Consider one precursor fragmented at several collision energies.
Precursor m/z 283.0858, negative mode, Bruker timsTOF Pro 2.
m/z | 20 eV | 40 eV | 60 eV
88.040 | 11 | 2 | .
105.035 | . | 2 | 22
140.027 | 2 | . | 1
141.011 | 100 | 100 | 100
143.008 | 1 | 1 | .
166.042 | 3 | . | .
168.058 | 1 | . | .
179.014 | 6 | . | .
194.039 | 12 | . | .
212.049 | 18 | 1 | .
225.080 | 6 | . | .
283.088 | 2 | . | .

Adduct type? [M-H]-
Composition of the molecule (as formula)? C13H17ClN2O3
Annotation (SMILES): CNC(=O)C(C)NC(=O)COc1ccc(Cl)cc1C
